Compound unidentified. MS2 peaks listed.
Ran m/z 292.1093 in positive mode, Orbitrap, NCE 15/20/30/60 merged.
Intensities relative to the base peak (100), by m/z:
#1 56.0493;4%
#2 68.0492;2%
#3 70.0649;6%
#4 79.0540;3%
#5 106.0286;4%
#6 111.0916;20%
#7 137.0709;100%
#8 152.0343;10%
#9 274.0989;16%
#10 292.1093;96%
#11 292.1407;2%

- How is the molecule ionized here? [M+H]+
- Identify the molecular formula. C14H14FN3O3
- What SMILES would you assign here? Cc1nn(C)c(C)c1C(=O)Nc1ccc(F)c(C(=O)O)c1
